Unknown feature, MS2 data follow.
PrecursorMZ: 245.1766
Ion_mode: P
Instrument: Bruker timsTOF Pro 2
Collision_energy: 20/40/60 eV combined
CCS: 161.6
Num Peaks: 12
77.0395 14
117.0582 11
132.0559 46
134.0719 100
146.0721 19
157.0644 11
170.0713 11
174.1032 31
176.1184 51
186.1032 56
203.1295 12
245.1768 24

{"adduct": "[M+H]+", "formula": "C14H20N4", "groups": "secondary amine, pyridine, pyrazole", "smiles": "C=C(C)CNCc1cnc2c(cnn2C(C)C)c1"}
